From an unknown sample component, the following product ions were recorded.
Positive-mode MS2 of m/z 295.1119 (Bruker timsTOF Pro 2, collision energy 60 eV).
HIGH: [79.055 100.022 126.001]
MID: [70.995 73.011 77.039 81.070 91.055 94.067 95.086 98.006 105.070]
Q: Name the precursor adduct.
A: [M+H]+
Q: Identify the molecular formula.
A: C14H18N2O3S
Q: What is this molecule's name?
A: 1-(4-methyl-1,3-thiazole-5-carbonyl)-octahydro-1H-indole-2-carboxylic acid
Q: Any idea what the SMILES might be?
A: Cc1ncsc1C(=O)N1C(C(=O)O)CC2CCCCC21
